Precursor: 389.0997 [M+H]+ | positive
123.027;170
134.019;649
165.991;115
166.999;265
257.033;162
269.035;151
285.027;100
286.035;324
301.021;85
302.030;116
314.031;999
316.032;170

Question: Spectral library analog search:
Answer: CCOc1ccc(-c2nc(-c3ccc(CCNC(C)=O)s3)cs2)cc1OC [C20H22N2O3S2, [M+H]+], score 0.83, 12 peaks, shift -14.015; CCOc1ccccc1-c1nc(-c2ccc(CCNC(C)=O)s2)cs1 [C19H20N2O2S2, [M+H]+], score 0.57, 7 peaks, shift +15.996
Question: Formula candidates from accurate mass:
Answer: C11H22ClFN6O2S2 (+1.6 ppm), C19H20N2O3S2 (+2.3 ppm), C11H22ClF4N2O4P (-4.5 ppm), C11H17Cl2F3N8 (+4.9 ppm), C17H22Cl2N2O4 (-8.3 ppm); 181 CHNOPSFCl formulas within 10 ppm
Question: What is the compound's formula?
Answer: C19H20N2O3S2
Question: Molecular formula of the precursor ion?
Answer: C19H21N2O3S2+
Question: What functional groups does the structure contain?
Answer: amide, methoxy, benzene ring, thiophene, thiazole
Question: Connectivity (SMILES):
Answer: COc1ccc(-c2nc(-c3ccc(CCNC(C)=O)s3)cs2)cc1OC
Question: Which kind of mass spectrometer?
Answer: Bruker timsTOF Pro 2
Question: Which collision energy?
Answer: 60 eV
Question: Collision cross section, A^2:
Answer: 188.7
